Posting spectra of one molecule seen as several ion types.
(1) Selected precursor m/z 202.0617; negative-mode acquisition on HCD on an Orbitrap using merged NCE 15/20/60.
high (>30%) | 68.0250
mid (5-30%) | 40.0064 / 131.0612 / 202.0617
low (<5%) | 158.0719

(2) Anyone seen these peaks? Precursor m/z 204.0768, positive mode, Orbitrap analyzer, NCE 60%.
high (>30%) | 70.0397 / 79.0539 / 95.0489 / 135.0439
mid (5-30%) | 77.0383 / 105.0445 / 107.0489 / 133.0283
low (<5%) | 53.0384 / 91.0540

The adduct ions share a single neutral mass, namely 203.0690 from 202.0617 as [M-H]-; 203.0695 from 204.0768 as [M+H]+.
{"formula": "C10H9N3O2", "fragments": "from the [M+H]+ precursor, 135.0439 C8H7O2+; 107.0489 C7H7O+; 95.0489 C6H7O+; 79.0539 C6H7+; 70.0397 C2H4N3+", "smiles": "O=C(O)c1ccccc1Cn1cncn1"}
